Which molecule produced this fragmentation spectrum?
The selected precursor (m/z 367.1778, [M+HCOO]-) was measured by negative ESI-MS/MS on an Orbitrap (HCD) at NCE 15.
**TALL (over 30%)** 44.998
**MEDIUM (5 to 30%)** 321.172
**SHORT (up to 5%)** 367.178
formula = C19H22N4O
groups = amide, nitrile, benzene ring, pyridine, pyrrolidine
smiles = CC(C)(C)NC(=O)C1CCN(c2cc(C#N)c3ccccc3n2)C1
